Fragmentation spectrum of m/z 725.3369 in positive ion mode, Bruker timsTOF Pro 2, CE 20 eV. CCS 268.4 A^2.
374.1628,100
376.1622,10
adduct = [2M+Na]+
formula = C16H25N5O2S
precursor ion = C32H50N10NaO4S2+
